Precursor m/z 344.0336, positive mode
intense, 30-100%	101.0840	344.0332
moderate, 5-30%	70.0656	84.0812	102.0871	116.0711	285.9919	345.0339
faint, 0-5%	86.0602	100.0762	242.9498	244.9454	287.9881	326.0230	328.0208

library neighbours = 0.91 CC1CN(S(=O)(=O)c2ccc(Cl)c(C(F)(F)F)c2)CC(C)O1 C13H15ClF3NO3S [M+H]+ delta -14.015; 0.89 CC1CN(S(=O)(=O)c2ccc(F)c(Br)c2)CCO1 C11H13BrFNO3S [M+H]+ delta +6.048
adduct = [M+H]+
candidate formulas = C13H3F2N7O3 (-0.6 ppm), C12H13ClF3NO3S (+1.9 ppm), C10H12F3N3O3S2 (-2.6 ppm), C8H12ClFN5O5P (+4.3 ppm), C11H10F4NO5P (+8.9 ppm); 116 CHNOPSFCl formulas within 10 ppm
formula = C12H13ClF3NO3S
fragments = 326.0230 C12H12ClF3NO2S+; 285.9919 C9H8ClF3NO2S+; 101.0840 C5H11NO+; 84.0812 C5H10N+; 70.0656 C4H8N+
smiles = CC1CN(S(=O)(=O)c2ccc(Cl)c(C(F)(F)F)c2)CCO1
instrument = Bruker timsTOF Pro 2
collision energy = 20 eV
ccs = 167.2
